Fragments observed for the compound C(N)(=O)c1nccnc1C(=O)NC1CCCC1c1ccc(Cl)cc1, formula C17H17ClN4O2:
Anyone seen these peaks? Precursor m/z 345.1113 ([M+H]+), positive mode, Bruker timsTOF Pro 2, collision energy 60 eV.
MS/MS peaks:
79.0295	7	C4H3N2+
89.0390	6	C7H5+
99.0001	3
125.0159	100	C7H6Cl+
150.0297	2	C6H4N3O2+
CCS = 173.1
